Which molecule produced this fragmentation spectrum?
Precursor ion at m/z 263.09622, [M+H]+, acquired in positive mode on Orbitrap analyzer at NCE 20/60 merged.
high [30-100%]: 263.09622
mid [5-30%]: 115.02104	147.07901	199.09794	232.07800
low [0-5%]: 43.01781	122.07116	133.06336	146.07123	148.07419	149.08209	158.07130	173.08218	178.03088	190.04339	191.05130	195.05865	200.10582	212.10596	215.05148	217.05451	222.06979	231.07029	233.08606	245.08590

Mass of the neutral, [M+H]+ basis: 263.09622 - 1.0073 = 262.0889 Da
The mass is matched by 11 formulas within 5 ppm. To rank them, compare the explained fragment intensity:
C12H14N4OS +0.4 ppm, 100%
C7H9F3N8 -4.9 ppm, 46%
C11H16ClFN2O2 +1.9 ppm, 41%
Only C12H14N4OS explains m/z 232.07800, assigning it to C11H12N4S+; C7H9F3N8 does not.
Chosen: C12H14N4OS. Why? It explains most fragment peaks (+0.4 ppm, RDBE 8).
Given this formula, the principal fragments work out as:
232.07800 C11H12N4S+, loss of CH3O
231.07029 C11H11N4S+, loss of CH4O
199.09794 C11H11N4+, loss of CH4OS
115.02104 C5H7OS+, loss of C7H8N4
43.01781 C2H3O+, loss of C10H12N4S
Bond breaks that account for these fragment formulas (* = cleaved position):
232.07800 *CC1=C(C)N2Cc3cnc(C)nc3N=C2S1
231.07029 *CC1=C(C)N2Cc3cnc(C)nc3N=C2S1
115.02104 *SC(CCO)=C(*)C
Identification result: Thiochrome (C12H14N4OS) with SMILES CC1=C(CCO)SC2=Nc3nc(C)ncc3CN21.
Class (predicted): Pyrimidines and pyrimidine derivatives
